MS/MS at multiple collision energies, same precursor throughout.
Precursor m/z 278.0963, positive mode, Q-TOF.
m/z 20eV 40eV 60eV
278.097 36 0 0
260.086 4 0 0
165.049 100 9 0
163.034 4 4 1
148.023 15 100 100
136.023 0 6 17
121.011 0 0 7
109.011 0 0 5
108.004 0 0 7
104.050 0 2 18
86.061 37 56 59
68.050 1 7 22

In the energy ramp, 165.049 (C8H9N2S+) starts as the base peak and 148.023 (C8H6NS+) ends as it.
adduct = [M+H]+
fragments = 165.049 C8H9N2S+; 148.023 C8H6NS+; 136.023 C7H6NS+; 86.061 C4H8NO+; 68.050 C4H6N+
formula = C13H15N3O2S
smiles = O=C(NCc1nc2ccccc2s1)C1CC(O)CN1
